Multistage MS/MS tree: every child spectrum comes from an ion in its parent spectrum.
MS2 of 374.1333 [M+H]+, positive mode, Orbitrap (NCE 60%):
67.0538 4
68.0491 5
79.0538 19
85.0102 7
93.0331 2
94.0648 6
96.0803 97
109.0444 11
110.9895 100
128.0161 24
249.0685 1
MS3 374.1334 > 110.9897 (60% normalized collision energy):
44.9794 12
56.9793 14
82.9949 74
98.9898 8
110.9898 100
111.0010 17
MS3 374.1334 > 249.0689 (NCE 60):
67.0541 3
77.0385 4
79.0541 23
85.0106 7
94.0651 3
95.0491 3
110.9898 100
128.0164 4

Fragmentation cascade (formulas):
C19H21FN3O2S+ -(C14H18FN3O)-> C5H3OS+
C19H21FN3O2S+ -(C7H8FN)-> C12H13N2O2S+
1. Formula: C19H20FN3O2S
2. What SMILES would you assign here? O=C(NC1CC2CC1N(C(=O)NCc1cccc(F)c1)C2)c1cccs1
3. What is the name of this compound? N-[(3-FLUOROPHENYL)METHYL]-6-(THIOPHENE-2-AMIDO)-2-AZABICYCLO[2.2.1]HEPTANE-2-CARBOXAMIDE
